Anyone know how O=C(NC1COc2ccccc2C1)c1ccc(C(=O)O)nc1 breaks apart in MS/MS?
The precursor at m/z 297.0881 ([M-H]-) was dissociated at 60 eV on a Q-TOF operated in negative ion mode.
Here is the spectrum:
78.0353:1.000 C5H4N-, 92.0531:0.020, 93.0342:0.281 C6H5O-, 119.0499:0.662 C8H7O-, 121.0386:0.056 C6H5N2O-, 130.0435:0.045 C9H6O-, 131.0493:0.075 C9H7O-, 134.0369:0.021, 156.0579:0.022, 166.0641:0.029, 208.0751:0.035 C14H10NO-
